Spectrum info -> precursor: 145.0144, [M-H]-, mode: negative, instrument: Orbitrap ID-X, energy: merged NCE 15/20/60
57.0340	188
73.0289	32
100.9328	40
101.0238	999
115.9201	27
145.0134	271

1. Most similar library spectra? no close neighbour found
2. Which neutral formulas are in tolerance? C5H6O5 (+1.0 ppm), C6H10S2 (-4.9 ppm)
3. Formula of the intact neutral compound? C5H6O5
4. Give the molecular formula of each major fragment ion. 101.0238 C4H5O3-; 73.0289 C3H5O2-; 57.0340 C3H5O-
5. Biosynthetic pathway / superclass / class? Fatty acids > Fatty Acids and Conjugates
6. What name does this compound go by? 2-ketoglutaric acid
7. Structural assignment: O=C(O)CCC(=O)C(=O)O
8. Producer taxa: Caenorhabditis elegans, Oryza sativa and others
